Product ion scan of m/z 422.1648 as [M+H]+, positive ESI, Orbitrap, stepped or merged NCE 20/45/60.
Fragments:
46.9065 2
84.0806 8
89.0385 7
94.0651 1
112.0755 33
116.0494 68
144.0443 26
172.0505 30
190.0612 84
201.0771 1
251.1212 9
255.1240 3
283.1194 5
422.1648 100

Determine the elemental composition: C22H23N5O2S. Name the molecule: N-[3-(METHYLSULFANYL)PHENYL]-1-[5-(PYRIDIN-4-YL)-1H-PYRAZOLE-3-CARBONYL]PIPERIDINE-4-CARBOXAMIDE. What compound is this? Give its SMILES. CSc1cccc(NC(=O)C2CCN(C(=O)c3cc(-c4ccncc4)n[nH]3)CC2)c1.
